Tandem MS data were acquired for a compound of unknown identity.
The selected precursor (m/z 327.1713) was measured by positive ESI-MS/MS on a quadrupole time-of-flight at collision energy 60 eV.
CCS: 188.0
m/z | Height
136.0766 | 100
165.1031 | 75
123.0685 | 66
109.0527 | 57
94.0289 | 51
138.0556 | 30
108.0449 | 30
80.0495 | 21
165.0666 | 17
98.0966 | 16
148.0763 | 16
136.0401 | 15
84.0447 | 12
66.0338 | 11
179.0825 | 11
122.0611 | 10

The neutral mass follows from [M+H]+ as 327.1713 - 1.0073 = 326.1640 Da.
Neutral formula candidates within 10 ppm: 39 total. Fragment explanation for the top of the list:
C16H23FN2O4 -0.5 ppm, 100%
C19H22N2O3 +3.0 ppm, 100%
C14H23ClN6O +5.6 ppm, 100%
Result: C19H22N2O3 (+3.0 ppm, RDBE 10). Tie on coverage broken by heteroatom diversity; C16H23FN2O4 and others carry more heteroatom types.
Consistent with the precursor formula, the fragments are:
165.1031 C9H13N2O+, loss of C10H10O2
138.0556 C7H8NO2+, loss of C12H15NO
123.0685 C7H9NO+, loss of C12H14NO2
109.0527 C6H7NO+, loss of C13H16NO2
108.0449 C6H6NO+, loss of C13H17NO2
94.0289 C5H4NO+, loss of C14H19NO2
80.0495 C5H6N+, loss of C14H17NO3
Everything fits Cn1cc(C(=O)N2CCC(COc3ccccc3)CC2)ccc1=O, a C19H22N2O3 molecule.
